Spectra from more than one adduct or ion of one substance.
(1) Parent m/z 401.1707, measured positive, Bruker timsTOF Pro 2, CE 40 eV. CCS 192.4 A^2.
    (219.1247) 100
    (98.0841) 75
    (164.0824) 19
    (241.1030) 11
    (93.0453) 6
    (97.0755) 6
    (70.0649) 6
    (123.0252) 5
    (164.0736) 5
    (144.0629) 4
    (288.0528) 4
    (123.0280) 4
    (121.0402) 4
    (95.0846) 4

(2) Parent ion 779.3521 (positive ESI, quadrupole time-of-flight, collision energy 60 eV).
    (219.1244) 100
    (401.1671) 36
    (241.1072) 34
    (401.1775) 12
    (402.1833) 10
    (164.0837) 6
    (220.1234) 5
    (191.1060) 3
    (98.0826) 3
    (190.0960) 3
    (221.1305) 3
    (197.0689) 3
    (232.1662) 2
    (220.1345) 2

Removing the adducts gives 378.1815 from 401.1707 as [M+Na]+, 378.1814 from 779.3521 as [2M+Na]+.
Q: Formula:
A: C20H22N6O2
Q: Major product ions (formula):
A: from the [M+Na]+ precursor, 219.1247 C11H15N4O+, 164.0824 C8H10N3O+, 98.0841 C5H10N2+, 97.0755 C5H9N2+, 93.0453 C5H5N2+
Q: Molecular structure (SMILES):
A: Cc1ccc(-c2noc(CN3CCN(C(=O)c4cnc(C)cn4)CC3)n2)cc1
Q: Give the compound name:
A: 2-methyl-5-(4-{[3-(4-methylphenyl)-1,2,4-oxadiazol-5-yl]methyl}piperazine-1-carbonyl)pyrazine
